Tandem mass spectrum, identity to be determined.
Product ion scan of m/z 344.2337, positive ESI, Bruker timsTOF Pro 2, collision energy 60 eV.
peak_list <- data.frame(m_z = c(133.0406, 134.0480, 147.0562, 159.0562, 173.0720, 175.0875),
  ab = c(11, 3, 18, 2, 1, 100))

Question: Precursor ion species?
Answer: [M+H]+
Question: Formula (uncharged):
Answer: C20H29N3O2
Question: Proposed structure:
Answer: O=C(Nc1cnc2c(c1)CCCC2)N1CCC(O)C(C2CCCC2)C1
Question: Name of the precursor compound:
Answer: rac-(3R,4R)-3-cyclopentyl-4-hydroxy-N-(5,6,7,8-tetrahydroquinolin-3-yl)piperidine-1-carboxamide
